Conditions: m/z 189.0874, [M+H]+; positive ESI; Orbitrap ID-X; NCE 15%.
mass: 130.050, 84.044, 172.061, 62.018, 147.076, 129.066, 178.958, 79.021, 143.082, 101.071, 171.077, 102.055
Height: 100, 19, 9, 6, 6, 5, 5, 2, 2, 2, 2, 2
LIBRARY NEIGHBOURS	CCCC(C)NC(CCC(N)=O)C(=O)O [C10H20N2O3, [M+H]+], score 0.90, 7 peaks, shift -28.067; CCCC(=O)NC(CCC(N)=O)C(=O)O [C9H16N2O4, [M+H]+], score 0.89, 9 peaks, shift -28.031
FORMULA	C7H12N2O4
FRAGMENTS	172.061 C7H10NO4+; 147.076 C5H11N2O3+; 130.050 C5H8NO3+; 129.066 C5H9N2O2+; 84.044 C4H6NO+
NEUTRAL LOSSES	H3N (ammonia) to 172.061, C2H2O (ketene) to 147.076
NP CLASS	Amino acids and Peptides; Small peptides
SMILES	CC(=O)NC(CCC(N)=O)C(=O)O
NAME	N-Acetyl-L-glutamine
REPORTED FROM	Caenorhabditis elegans
